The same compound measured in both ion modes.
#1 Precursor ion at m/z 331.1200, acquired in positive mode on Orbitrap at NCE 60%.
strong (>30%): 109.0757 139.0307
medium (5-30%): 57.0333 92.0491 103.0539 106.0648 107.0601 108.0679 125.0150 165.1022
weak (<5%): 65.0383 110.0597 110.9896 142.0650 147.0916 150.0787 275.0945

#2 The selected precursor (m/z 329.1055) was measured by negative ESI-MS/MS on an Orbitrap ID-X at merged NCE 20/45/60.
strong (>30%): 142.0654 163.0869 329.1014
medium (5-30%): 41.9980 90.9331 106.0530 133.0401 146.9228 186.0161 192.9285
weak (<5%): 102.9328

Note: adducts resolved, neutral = 330.1127 from 331.1200 as [M+H]+, 330.1128 from 329.1055 as [M-H]-.
Question: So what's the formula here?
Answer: C18H19ClN2O2
Question: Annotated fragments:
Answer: from the [M-H]- precursor, 163.0869 C9H11N2O-; 133.0401 C7H5N2O-; 106.0530 C6H6N2-; 41.9980 CNO-
Question: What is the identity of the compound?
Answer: 3-(2-chlorophenyl)-N-[4-(propionylamino)phenyl]propanamide
Question: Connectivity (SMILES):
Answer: c1ccc(Cl)c(CCC(=O)Nc2ccc(NC(=O)CC)cc2)c1
